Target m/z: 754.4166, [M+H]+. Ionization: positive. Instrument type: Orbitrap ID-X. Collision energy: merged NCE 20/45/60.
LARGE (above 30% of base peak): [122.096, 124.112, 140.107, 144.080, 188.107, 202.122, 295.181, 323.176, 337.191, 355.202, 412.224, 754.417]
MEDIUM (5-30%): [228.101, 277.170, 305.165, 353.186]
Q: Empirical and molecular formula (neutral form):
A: C43H55N5O7
Q: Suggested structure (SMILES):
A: CCC1(O)CC2CN(CCc3c([nH]c4ccccc34)C(C(=O)OC)(c3cc4c(cc3OC)N(C)C3C(O)(C(N)=O)C(O)C5(CC)C=CCN6CCC43C65)C2)C1
Q: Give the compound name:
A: Desacetylvinblastine amide
Q: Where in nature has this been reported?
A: Catharanthus roseus
